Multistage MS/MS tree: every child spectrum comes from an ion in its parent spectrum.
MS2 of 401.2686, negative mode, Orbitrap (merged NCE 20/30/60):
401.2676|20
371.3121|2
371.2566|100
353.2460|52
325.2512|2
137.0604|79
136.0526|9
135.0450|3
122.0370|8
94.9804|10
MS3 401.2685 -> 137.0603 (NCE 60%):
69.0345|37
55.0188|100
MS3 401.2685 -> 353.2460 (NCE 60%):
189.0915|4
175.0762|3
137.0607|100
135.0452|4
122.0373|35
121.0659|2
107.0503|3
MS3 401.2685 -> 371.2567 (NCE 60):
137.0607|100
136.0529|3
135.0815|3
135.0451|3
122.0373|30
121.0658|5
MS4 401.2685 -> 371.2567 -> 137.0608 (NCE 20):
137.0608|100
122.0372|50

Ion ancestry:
C25H37O4- -(CH4O2)-> C24H33O2-
C25H37O4- -(CH2O)-> C24H35O3-
ADDUCT	[M-H]-
FORMULA	C25H38O4
NAME	Terpestacin
SMILES	CC1=CCC2(C)C(=O)C(O)=C(C(C)CO)C2CC=C(C)C(O)CCC(C)=CCC1
